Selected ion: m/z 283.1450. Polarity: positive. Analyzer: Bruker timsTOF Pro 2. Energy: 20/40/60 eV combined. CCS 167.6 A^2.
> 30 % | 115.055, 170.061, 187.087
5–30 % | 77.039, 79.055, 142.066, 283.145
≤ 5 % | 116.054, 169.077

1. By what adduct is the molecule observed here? [M+H]+
2. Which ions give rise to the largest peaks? 187.087 C11H11N2O+; 170.061 C11H8NO+; 142.066 C10H8N+; 79.055 C6H7+; 77.039 C6H5+
3. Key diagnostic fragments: 77.039 = phenyl
4. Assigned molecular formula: C17H18N2O2
5. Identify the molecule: N-[(1S,4R)-4-(hydroxymethyl)cyclopent-2-en-1-yl]-2-methylquinoline-8-carboxamide
6. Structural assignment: Cc1ccc2cccc(C(=O)NC3C=CC(CO)C3)c2n1
